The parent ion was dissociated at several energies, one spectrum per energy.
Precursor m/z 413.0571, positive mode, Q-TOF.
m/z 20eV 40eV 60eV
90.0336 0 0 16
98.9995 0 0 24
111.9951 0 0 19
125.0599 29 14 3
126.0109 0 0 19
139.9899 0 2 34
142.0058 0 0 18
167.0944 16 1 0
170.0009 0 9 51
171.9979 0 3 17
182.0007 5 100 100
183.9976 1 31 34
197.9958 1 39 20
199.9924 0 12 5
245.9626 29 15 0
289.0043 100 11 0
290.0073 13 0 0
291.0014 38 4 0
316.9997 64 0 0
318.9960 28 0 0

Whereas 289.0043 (C10H10ClN2O4S+) is the most intense fragment under gentle conditions, 182.0007 (C8H5ClNO2+) prevails under harsh ones.
Adduct: [M+H]+
Fragments: 316.9997 C11H10ClN2O5S+, 289.0043 C10H10ClN2O4S+, 245.9626 C8H5ClNO4S+, 182.0007 C8H5ClNO2+, 170.0009 C7H5ClNO2+, 142.0058 C6H5ClNO+, 139.9899 C6H3ClNO+, 126.0109 C6H5ClN+
Formula: C17H17ClN2O6S
Smiles: Cc1ccc(C2COCCN2S(=O)(=O)c2cc3c(cc2Cl)NC(=O)CO3)o1
Name: 6-chloro-7-{[3-(5-methylfuran-2-yl)morpholin-4-yl]sulfonyl}-3,4-dihydro-2H-1,4-benzoxazin-3-one
